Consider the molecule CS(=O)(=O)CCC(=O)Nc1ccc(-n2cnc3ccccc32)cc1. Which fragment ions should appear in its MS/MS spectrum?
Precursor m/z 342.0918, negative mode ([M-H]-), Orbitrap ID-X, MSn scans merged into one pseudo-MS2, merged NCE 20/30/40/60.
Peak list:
41.0031:0.137 C2HO-
60.9752:0.333 CHOS-
63.9620:0.702 O2S-
78.9854:1.000 CH3O2S-
132.9964:0.594 C4H5O3S-
208.0880:0.312 C13H10N3-
262.0984:0.327 C16H12N3O-
342.0916:0.587 C17H16N3O3S-
